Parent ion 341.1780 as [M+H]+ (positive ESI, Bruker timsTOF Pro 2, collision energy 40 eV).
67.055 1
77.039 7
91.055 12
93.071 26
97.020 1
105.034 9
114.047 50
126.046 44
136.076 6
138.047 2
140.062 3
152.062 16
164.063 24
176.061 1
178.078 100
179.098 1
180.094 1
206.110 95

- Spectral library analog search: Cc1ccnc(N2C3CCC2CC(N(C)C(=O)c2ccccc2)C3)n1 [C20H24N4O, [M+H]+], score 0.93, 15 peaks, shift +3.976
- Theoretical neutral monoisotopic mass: 340.1699
- Which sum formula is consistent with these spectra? C19H21FN4O
- Precursor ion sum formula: C19H22FN4O+
- MS2 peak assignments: 206.110 C11H13FN3+; 178.078 C9H9FN3+; 114.047 C4H5FN3+
- Output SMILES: CN(C(=O)c1ccccc1)C1CC2CCC(C1)N2c1ncc(F)cn1
